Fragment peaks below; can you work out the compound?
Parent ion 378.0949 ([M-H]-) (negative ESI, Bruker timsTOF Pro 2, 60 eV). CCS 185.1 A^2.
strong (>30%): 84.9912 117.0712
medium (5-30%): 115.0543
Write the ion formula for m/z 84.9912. CF3O-. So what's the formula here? C19H16F3NO4. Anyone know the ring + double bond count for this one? 11. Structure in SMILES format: c1ccc(C2CN(C(=O)c3ccccc3OC(F)(F)F)CC2C(=O)O)cc1.
